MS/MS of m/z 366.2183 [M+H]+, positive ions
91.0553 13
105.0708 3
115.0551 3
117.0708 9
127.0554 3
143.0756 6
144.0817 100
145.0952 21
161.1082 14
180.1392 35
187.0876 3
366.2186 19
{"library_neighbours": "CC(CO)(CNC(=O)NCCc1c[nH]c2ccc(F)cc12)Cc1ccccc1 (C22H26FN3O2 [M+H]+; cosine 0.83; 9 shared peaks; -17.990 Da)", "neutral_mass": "365.2103", "formula": "C22H27N3O2", "smiles": "CC(CO)(CNC(=O)NCCc1c[nH]c2ccccc12)Cc1ccccc1", "instrument": "Bruker timsTOF Pro 2", "collision_energy": "stepped 20/40/60 eV", "ccs": "180.5"}
